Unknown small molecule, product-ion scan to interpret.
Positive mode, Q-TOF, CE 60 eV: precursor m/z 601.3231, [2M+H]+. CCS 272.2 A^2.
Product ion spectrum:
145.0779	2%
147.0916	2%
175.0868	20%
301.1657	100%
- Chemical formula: C16H20N4O2
- Functional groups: lactam; aniline nitrogen; benzene ring
- Which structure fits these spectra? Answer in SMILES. CC(C)(C)c1nc(CNc2ccc3c(c2)CCNC3=O)no1
- What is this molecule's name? 6-{[(5-tert-butyl-1,2,4-oxadiazol-3-yl)methyl]amino}-1,2,3,4-tetrahydroisoquinolin-1-one
